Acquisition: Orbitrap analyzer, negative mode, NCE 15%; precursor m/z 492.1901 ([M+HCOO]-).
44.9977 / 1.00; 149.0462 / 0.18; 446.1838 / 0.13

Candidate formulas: C12H28F2N9O5P (0.0 ppm), C17H31F2NO10 (+0.7 ppm), C19H28F3N5O2S (+0.7 ppm), C22H30FN5S2 (-1.7 ppm), C24H25N5O4 (+2.8 ppm); 74 CHNOPSFCl formulas within 5 ppm. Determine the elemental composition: C24H25N5O4. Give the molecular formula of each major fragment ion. 446.1838 C24H24N5O4-. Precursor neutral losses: CH2O2 (formic acid from the adduct) to 446.1838. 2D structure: COc1cccc(C(O)CN(Cc2ccccc2)C(=O)Cn2cnc3c(cnn3C)c2=O)c1.
